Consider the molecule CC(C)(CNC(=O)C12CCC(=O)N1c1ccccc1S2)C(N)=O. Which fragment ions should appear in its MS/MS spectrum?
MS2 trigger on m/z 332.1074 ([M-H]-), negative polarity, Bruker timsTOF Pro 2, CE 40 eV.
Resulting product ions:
**+, below 5%** 124.022 [C6H6NS-] / 165.103 [C9H13N2O-] / 190.034 [C10H8NOS-]
**++, 5-30%** 110.026 [C5H4NO2-] / 123.033 [C6H5NO2-] / 134.007 [C7H4NS-] / 162.039 [C9H8NS-]
**+++, above 30% of base peak** 191.083 [C10H11N2O2-] / 209.093 [C10H13N2O3-]
